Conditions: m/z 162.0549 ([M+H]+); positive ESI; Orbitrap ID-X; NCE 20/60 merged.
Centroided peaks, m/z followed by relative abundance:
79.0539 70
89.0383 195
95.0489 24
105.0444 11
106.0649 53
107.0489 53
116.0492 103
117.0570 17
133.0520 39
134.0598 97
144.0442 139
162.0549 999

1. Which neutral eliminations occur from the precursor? H2O (water) to 144.0442; CO (carbon monoxide) to 134.0598
2. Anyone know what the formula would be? C9H7NO2
3. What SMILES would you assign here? Oc1cnc2c(O)cccc2c1
4. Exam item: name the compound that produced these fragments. Jineol
